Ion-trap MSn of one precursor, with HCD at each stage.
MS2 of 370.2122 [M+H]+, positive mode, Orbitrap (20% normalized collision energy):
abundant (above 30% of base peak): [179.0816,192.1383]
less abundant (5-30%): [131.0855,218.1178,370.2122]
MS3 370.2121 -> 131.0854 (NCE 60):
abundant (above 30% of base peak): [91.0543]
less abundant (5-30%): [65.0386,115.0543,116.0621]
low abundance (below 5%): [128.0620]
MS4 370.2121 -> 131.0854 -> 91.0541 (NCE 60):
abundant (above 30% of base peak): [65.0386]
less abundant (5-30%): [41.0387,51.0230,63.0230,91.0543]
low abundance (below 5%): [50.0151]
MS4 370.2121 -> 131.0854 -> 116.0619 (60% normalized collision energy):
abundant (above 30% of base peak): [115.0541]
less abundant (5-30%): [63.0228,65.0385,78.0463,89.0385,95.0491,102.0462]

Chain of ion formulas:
C21H28N3O3+ -(C11H17N3O3)-> C10H11+ -(C3H4)-> C7H7+
C21H28N3O3+ -(C11H17N3O3)-> C10H11+ -(CH3)-> C9H8+
- Elemental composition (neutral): C21H27N3O3
- Propose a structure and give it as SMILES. O=C(NCc1noc2c1CCCC2)N1CCOC(CCc2ccccc2)C1
